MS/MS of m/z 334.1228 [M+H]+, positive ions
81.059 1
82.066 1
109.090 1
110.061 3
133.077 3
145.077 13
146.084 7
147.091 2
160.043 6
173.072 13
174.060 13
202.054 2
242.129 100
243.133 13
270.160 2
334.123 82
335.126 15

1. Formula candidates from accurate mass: C14H13F2N7O (+1.7 ppm), C16H19N3O3S (+2.4 ppm), C14H21F2N3S2 (+3.1 ppm), C13H15N7O4 (-9.1 ppm), C21H19NOS (-9.6 ppm); 68 CHNOPSFCl formulas within 10 ppm
2. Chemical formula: C16H19N3O3S
3. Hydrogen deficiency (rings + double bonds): 9
4. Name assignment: (3aS,6aS)-5-[2-(2-methyl-1H-1,3-benzodiazol-1-yl)acetyl]-hexahydro-2H-1lambda6-thieno[2,3-c]pyrrole-1,1-dione
5. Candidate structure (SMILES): Cc1nc2ccccc2n1CC(=O)N1CC2CCS(=O)(=O)C2C1
6. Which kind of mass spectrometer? Bruker timsTOF Pro 2
7. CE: 40 eV
8. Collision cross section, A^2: 174.9
